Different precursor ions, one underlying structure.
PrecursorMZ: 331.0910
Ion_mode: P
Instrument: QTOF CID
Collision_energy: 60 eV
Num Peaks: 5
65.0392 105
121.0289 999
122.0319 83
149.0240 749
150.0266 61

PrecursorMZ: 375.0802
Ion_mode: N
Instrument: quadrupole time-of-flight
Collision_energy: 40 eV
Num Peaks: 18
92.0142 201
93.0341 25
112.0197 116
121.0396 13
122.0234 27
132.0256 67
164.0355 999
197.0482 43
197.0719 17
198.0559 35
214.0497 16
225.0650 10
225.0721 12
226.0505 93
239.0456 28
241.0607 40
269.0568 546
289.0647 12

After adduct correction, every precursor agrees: 330.0837 from 331.0910 as [M+H]+; 330.0820 from 375.0802 as [M+HCOO]-.
Empirical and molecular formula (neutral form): C14H13F3N2O4
Give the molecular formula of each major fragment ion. from the [M+HCOO]- precursor, 269.0568 C14H9N2O4-, 226.0505 C13H8NO3-, 164.0355 C8H6NO3-, 112.0197 C8H2N-, 92.0142 C5H2NO-
Elucidated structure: NC(=O)C1CN(C(=O)c2ccc3c(c2)OCO3)CC1C(F)(F)F
